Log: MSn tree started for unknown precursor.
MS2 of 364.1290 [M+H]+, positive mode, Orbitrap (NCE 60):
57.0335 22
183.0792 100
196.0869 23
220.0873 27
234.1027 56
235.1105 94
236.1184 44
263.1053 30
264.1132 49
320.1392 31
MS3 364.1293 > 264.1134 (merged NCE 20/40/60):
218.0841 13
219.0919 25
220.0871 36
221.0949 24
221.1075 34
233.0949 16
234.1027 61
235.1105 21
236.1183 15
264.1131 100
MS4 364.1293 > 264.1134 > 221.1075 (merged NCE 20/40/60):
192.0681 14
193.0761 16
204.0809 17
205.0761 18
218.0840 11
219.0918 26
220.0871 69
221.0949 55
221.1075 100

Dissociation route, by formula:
C20H18N3O4+ -(C4H4O3)-> C16H14N3O+ -(CHNO)-> C15H13N2+
Formula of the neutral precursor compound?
C20H17N3O4
Which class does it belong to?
Camptothecins
Name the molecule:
9-Aminocamptothecin
Elucidated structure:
CCC1(O)C(=O)OCc2c1cc1n(c2=O)Cc2cc3c(N)cccc3nc2-1
